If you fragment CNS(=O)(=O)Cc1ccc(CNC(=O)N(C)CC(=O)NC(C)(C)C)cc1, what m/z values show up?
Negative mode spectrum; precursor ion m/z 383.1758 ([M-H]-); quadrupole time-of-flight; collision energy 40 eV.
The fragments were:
major (above 30% of base peak): [143.1191]
moderate (5-30%): [239.0506 132.0818 118.0649 93.9957]
minor (below 5%): [92.9907 87.0568 72.0822]
Collision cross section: 183.5
